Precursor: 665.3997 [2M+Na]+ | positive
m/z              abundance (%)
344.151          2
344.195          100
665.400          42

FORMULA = C17H27N3O3
FRAGMENTS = 344.195 C17H27N3NaO3+
RDBE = 6
INSTRUMENT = Bruker timsTOF Pro 2
COLLISION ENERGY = 20 eV
CCS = 252.6
